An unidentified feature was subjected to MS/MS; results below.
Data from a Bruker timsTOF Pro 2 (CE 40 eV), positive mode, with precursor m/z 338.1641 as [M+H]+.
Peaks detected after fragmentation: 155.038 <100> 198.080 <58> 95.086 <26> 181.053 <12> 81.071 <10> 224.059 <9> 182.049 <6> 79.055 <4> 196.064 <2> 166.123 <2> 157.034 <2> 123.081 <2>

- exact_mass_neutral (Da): 337.1557
- Molecular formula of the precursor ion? C17H25ClN3O2+
- Dominant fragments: 198.080 C9H13ClN3+, 181.053 C9H10ClN2+, 155.038 C7H8ClN2+, 95.086 C7H11+, 81.071 C6H9+
- Looking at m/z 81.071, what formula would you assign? C6H9+
- Loss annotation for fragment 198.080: C8H12O2
- What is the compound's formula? C17H24ClN3O2
- Hydrogen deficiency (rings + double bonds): 7
- Groups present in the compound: amide, alcohol, aniline nitrogen, pyridine, piperazine, aryl chloride
- Compound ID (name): 1-[4-(5-chloropyridin-2-yl)piperazin-1-yl]-2-[(1S,2R)-2-hydroxycyclohexyl]ethan-1-one
- Give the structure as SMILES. O=C(CC1CCCCC1O)N1CCN(c2ccc(Cl)cn2)CC1
